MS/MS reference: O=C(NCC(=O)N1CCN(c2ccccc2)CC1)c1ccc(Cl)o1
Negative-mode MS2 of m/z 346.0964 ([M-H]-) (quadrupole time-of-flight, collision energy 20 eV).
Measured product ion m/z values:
**dominant (above 30% of base peak)** 244.1087 [C13H14N3O2-], 346.0970 [C17H17ClN3O3-]
**intermediate (5-30%)** 161.1077 [C10H13N2-], 310.1154
**minor (below 5%)** 125.0361 [C5H5N2O2-]
CCS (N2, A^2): 183.2
